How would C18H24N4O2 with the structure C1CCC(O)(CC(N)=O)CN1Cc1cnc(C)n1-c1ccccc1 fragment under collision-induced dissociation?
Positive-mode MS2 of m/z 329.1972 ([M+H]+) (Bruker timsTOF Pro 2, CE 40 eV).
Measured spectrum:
96.0810 3% C6H10N+
103.0545 4%
112.0761 3% C6H10NO+
130.0657 18%
153.1024 2% C8H13N2O+
159.0921 10% C10H11N2+
171.0925 100% C11H11N2+
Collision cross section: 170.9
